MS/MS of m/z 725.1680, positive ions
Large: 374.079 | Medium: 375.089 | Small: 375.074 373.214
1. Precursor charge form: [2M+Na]+
2. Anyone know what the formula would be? C15H17N3O5S
3. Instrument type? Bruker timsTOF Pro 2
4. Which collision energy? 20 eV
5. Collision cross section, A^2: 246.7
